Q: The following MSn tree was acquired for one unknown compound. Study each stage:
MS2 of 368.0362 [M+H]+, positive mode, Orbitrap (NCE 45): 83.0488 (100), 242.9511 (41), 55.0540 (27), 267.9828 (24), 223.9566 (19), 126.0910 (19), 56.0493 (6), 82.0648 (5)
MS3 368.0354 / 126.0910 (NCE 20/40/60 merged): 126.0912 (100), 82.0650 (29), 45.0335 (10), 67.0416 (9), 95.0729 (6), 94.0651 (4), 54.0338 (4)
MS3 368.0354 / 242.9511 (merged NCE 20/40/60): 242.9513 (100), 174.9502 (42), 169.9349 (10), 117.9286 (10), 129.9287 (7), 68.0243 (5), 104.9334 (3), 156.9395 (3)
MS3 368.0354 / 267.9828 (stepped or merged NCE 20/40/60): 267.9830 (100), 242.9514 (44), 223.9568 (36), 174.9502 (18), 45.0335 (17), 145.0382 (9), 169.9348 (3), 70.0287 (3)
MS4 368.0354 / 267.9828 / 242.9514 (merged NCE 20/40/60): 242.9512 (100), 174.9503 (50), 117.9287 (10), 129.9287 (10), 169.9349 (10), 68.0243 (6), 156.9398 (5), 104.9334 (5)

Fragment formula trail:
C13H15BrN5O3+, minus C6H3BrN4O2 gives C7H12NO+
C13H15BrN5O3+, minus C5H8O2 gives C8H7BrN5O+
FORMULA: C13H14BrN5O3
SMILES: O=C(c1nc2ncc(Br)cn2n1)N1CCOCC12CCOC2
